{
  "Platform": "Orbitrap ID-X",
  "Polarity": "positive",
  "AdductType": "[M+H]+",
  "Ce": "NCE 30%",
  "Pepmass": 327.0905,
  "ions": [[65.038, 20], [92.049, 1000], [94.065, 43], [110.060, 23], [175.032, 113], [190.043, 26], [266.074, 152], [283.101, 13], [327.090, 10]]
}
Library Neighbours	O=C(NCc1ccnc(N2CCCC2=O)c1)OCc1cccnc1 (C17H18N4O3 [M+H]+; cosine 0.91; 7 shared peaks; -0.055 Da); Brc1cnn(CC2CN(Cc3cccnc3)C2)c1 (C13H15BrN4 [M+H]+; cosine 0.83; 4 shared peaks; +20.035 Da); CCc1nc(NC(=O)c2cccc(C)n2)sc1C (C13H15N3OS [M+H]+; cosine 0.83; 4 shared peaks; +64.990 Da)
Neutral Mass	326.0837
Formula	C16H14N4O2S
Precursor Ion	C16H15N4O2S+
Smiles	O=C(NCc1nccnc1-c1cccs1)OCc1cccnc1
